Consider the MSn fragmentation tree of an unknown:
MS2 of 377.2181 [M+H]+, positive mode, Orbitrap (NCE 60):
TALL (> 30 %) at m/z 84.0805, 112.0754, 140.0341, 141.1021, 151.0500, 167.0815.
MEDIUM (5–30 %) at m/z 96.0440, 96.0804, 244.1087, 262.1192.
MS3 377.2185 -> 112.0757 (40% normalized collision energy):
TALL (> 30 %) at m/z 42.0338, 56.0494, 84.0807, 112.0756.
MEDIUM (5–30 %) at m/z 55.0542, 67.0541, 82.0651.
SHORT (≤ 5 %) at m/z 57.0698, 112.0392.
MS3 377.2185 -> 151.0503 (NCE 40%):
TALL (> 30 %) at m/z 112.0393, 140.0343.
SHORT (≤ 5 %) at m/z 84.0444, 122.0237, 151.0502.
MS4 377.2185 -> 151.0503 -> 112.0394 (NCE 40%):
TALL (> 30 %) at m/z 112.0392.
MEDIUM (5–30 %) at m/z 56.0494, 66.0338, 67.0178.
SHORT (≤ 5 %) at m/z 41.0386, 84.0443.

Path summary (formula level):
C19H29N4O4+ -(C13H19N3O3)-> C6H10NO+
C19H29N4O4+ -(C12H22N2O2)-> C7H7N2O2+ -(C2HN)-> C5H6NO2+
{"formula": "C19H28N4O4", "smiles": "C(C1CCCN1C(=O)CNC(=O)c1ncccc1O)N1CC(C)OC(C)C1"}
